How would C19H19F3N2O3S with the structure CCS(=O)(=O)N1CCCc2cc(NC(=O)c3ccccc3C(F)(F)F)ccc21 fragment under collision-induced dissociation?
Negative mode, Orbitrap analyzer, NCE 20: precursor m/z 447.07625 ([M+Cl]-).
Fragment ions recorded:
93.00089:100 411.09927:43 317.08978:27 242.94264:15 128.95932:12
